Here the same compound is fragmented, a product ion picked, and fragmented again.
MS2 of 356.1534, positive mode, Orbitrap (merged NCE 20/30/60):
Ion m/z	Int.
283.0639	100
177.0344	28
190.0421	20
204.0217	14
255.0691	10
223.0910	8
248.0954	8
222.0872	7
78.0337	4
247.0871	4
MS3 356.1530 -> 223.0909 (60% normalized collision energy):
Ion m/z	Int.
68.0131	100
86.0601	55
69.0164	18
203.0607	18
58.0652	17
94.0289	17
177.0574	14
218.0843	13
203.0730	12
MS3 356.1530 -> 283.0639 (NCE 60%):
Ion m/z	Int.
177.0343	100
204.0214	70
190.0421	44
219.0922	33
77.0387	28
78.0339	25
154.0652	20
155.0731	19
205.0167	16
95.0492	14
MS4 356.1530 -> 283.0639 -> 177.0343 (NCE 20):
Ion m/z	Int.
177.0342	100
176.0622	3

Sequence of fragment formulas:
C20H23ClN3O+ -(C4H11N)-> C16H12ClN2O+
Adduct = [M+H]+
Formula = C20H22ClN3O
Name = N-tert-butyl isoquine
Smiles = CC(C)(C)NCc1ccc(Nc2ccnc3cc(Cl)ccc23)cc1O
